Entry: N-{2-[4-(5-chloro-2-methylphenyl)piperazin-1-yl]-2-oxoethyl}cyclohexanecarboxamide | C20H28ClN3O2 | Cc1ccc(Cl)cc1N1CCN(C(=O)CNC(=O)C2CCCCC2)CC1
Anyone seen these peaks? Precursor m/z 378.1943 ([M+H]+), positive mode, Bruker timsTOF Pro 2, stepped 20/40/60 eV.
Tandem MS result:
strong (>30%): 211.1001 [C11H16ClN2+]
medium (5-30%): 83.0859 [C6H11+] 111.0808 [C7H11O+] 112.1124 [C7H14N+] 133.0889 [C9H11N+] 168.0580 [C9H11ClN+] 168.1024 [C9H14NO2+] 268.1212 [C13H19ClN3O+] 378.1942 [C20H29ClN3O2+]
weak (<5%): 118.0655 [C8H8N+] 132.0813 [C9H10N+] 140.1072 [C8H14NO+] 209.0840 [C11H14ClN2+]
Collision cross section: 189.3
